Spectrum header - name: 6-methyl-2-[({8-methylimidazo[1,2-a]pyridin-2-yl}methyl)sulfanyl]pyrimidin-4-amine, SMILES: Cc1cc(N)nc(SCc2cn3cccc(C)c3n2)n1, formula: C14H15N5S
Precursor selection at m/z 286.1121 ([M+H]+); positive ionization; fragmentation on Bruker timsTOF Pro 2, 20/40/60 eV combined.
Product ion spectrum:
92.0499:11 119.0610:32[C7H7N2+] 145.0771:100[C9H9N2+] 252.1252:6 253.1329:5 286.1136:54[C14H16N5S+]
CCS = 163.0
